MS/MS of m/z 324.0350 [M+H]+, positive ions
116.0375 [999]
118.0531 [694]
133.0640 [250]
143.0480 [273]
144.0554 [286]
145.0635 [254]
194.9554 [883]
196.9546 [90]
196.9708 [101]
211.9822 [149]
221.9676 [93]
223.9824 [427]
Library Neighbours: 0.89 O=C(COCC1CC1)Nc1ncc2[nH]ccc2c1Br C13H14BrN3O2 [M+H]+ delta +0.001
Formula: C13H14BrN3O2
Fragments: 194.9554 C7H4BrN2+, 118.0531 C7H6N2+, 116.0375 C7H4N2+
Smiles: O=C(COCC1CC1)Nc1cc(Br)c2cc[nH]c2n1
Instrument: Bruker timsTOF Pro 2
Collision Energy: 60 eV
Ccs: 168.7
